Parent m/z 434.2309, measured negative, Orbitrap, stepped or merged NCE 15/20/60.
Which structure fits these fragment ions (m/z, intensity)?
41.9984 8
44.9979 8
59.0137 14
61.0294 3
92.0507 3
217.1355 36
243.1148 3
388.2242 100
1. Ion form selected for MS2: [M+HCOO]-
2. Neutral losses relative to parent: CH2O2 (formic acid from the adduct) to 388.2242
3. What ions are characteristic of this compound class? 41.9984 = cyanate
4. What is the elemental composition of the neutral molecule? C21H31N3O4
5. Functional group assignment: amide, alcohol, urea, benzene ring, piperidine
6. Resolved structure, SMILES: O=C(Nc1ccc(C(=O)N2CCCCCC2)cc1)N1CCC(OCCO)CC1
